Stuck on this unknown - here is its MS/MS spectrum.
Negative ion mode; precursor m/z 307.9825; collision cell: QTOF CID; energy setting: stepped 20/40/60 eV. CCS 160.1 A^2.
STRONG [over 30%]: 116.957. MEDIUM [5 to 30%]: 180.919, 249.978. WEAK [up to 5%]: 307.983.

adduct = [M-H]-
formula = C10H12ClNO4S2
groups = carboxylic acid, sulfonamide, thiophene, aryl chloride
smiles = O=C(O)CN(C1CCC1)S(=O)(=O)c1sccc1Cl
